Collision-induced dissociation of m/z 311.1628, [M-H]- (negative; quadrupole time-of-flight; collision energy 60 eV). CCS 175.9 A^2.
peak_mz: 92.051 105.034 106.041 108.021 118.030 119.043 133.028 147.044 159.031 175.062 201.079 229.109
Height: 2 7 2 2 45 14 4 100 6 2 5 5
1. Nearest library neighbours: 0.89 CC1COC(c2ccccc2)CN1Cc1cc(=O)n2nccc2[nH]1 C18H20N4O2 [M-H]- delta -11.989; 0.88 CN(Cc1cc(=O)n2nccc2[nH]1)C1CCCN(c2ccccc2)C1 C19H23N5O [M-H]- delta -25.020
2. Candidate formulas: C16H20N6O (+0.7 ppm), C13H29FN2OS2 (-1.5 ppm), C15H24F4O2 (-3.7 ppm), C11H20F4N6 (+4.9 ppm), C12H26ClFN4O2 (-8.8 ppm); 28 CHNOPSFCl formulas within 10 ppm
3. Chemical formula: C16H20N6O
4. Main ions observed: 229.109 C12H13N4O-; 201.079 C10H9N4O-; 159.031 C7H3N4O-
5. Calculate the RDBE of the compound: 10
6. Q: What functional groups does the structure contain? tertiary amine, piperidine, pyrazole, pyrimidine
7. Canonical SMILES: Cn1nccc1C1CCCCN1Cc1cc(=O)n2nccc2[nH]1
